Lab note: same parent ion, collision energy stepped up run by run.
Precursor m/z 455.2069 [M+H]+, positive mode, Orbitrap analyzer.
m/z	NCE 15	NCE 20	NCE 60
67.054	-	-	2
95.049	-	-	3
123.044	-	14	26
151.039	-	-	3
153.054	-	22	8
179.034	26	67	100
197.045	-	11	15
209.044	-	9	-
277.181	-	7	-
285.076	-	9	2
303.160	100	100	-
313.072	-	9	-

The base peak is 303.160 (C18H23O4+) when the collision energy is low and 179.034 (C9H7O4+) when it is high.
FRAGMENTS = 303.160 C18H23O4+, 197.045 C9H9O5+, 179.034 C9H7O4+, 153.054 C8H9O3+, 123.044 C7H7O2+
FORMULA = C26H30O7
CLASS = Flavans
NP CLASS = Shikimates and Phenylpropanoids / Flavonoids
NAME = Kushenol I
SMILES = C=C(C)C(CC=C(C)C)Cc1c(O)cc(OC)c2c1OC(c1ccc(O)cc1O)C(O)C2=O
MAIN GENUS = Sophora
